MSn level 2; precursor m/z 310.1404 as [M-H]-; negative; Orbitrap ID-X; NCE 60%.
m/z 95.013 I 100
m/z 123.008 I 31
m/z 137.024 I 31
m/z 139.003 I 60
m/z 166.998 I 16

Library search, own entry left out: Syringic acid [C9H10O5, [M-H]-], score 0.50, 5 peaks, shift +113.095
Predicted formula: C14H21N3O5
Q: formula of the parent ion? C14H20N3O5-
How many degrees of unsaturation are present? 6
Which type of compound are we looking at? Benzoic acids and derivatives
NP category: Shikimates and Phenylpropanoids > Phenolic acids (C6-C1)
Proper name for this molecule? Leonurine
Canonical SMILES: COc1cc(C(=O)OCCCCN=C(N)N)cc(OC)c1O
